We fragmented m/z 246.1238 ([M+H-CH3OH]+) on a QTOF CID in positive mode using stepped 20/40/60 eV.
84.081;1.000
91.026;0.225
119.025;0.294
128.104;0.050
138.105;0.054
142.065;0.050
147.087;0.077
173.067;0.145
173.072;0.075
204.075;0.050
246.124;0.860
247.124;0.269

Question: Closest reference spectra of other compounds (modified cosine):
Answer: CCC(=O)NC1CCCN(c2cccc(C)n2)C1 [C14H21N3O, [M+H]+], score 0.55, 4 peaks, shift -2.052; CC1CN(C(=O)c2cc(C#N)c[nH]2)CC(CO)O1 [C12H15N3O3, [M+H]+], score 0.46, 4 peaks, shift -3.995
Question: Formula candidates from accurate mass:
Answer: C14H19N3O3 (+0.3 ppm), C9H20ClN7O (+3.4 ppm), C8H20N7O2P (+4.1 ppm), C9H19F4N3O2 (+5.0 ppm), C12H24NO4P (-5.6 ppm); 12 CHNOPSFCl formulas within 10 ppm
Question: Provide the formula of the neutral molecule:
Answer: C14H19N3O3
Question: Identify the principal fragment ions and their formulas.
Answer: 204.075 C10H10N3O2+; 173.072 C10H9N2O+; 119.025 C6H3N2O+; 84.081 C5H10N+
Question: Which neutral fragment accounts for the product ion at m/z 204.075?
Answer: C3H6
Question: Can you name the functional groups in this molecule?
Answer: amide, methoxy, nitrile, morpholine
Question: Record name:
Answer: 5-[6-(methoxymethyl)-2,2-dimethylmorpholine-4-carbonyl]-1H-pyrrole-3-carbonitrile
Question: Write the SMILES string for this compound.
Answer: COCC1CN(C(=O)c2cc(C#N)c[nH]2)CC(C)(C)O1
